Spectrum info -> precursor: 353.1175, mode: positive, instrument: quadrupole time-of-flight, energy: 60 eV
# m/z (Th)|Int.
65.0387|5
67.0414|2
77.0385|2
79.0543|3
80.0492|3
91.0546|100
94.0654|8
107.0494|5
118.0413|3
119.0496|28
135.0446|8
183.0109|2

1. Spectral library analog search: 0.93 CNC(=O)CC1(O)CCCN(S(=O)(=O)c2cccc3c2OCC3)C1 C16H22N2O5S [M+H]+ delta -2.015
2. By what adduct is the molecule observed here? [M+H]+
3. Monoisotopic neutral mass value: 352.1093
4. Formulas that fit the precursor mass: C16H20N2O5S (+2.6 ppm), C12H19F2N4O4P (-2.8 ppm), C18H17N4O2P (+3.7 ppm), C22H13FN4 (-6.3 ppm); 101 CHNOPSFCl formulas within 10 ppm
5. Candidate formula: C16H20N2O5S
6. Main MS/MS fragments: 135.0446 C8H7O2+; 119.0496 C8H7O+; 107.0494 C7H7O+; 94.0654 C6H8N+; 91.0546 C7H7+; 80.0492 C5H6N+; 79.0543 C6H7+; 65.0387 C5H5+
7. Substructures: amide; sulfonamide; benzene ring; pyrrolidine
8. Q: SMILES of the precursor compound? S(=O)(=O)(c1cccc2c1OCC2)N1CC2COCCC2(C(N)=O)C1
